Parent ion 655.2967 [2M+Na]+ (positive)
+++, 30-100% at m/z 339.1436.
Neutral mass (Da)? 316.1535
Elemental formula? C16H20N4O3
Deduce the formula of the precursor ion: C32H40N8NaO6+
Equivalents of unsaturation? 9
MS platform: Bruker timsTOF Pro 2
Energy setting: 20/40/60 eV combined
Collision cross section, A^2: 255.4
